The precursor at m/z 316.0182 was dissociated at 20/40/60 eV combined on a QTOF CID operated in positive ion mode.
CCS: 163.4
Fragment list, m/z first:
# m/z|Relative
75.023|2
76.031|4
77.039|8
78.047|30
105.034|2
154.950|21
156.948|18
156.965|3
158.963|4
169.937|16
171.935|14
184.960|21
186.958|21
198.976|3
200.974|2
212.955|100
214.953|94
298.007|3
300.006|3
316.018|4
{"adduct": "[M+H]+", "formula": "C12H14BrNO4", "name": "3-[1-(4-bromo-3-methoxyphenyl)-N-methylformamido]propanoic acid", "smiles": "COc1cc(C(=O)N(C)CCC(=O)O)ccc1Br"}
